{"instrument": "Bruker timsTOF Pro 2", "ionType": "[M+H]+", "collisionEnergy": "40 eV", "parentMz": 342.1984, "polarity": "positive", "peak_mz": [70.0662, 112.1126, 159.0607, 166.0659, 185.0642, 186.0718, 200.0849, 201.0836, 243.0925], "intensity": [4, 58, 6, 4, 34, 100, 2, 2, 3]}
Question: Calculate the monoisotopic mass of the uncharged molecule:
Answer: 341.1903
Question: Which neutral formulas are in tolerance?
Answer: C20H24FN3O (+2.3 ppm), C10H22F3N9O (+3.5 ppm), C12H23N9O3 (-3.7 ppm), C23H23N3 (+5.6 ppm); 30 CHNOPSFCl formulas within 10 ppm
Question: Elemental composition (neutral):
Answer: C20H24FN3O
Question: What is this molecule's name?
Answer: N-[(4-fluorophenyl)(pyridin-4-yl)methyl]-2-(4-methylpiperidin-1-yl)acetamide
Question: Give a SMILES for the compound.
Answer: CC1CCN(CC(=O)NC(c2ccncc2)c2ccc(F)cc2)CC1
